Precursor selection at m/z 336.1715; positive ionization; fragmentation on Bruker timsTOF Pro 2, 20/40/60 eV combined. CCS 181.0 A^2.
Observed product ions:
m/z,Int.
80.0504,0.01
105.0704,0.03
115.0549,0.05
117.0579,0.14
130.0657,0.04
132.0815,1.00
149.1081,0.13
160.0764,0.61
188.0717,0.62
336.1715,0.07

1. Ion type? [M+H]+
2. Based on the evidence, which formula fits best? C20H21N3O2
3. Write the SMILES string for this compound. c1ccc(C2CCCN2C(=O)CN2C(=O)CCc3ccccc32)cn1
4. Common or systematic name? 1-{2-oxo-2-[2-(pyridin-3-yl)pyrrolidin-1-yl]ethyl}-1,2,3,4-tetrahydroquinolin-2-one
